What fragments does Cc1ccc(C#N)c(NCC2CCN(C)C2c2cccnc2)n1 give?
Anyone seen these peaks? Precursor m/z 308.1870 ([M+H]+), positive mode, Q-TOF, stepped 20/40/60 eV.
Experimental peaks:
+++, >30%: [308.187 [C18H22N5+] 146.072 [C8H8N3+] 163.124 [C10H15N2+] 96.081 [C6H10N+] 120.081 [C8H10N+]]
++, 5-30%: [175.124 [C11H15N2+] 80.050 [C5H6N+]]
Collision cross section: 175.1
